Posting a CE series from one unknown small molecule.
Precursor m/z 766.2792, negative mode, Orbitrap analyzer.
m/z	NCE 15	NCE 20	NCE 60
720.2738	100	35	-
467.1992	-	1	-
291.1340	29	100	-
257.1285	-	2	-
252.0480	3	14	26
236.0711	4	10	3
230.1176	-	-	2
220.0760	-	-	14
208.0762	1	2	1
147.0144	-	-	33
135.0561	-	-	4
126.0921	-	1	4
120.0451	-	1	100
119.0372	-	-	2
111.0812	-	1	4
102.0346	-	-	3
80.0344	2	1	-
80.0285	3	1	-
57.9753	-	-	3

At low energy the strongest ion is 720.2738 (C41H42N3O7S-), but at high energy 120.0451 (C7H6NO-) outgrows it.
- What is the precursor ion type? [M+HCOO]-
- What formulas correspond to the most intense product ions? 720.2738 C41H42N3O7S-; 291.1340 C15H19N2O4-; 147.0144 C8H5NS-; 120.0451 C7H6NO-
- State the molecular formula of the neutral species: C41H43N3O7S
- Class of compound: Azoles / Oxazoles
- In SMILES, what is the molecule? O=C(CCCCCCC(=O)Nc1ccc(C2OC(CSc3nc(-c4ccccc4)c(-c4ccccc4)o3)CC(c3ccc(CO)cc3)O2)cc1)NO
- Name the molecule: Tubacin
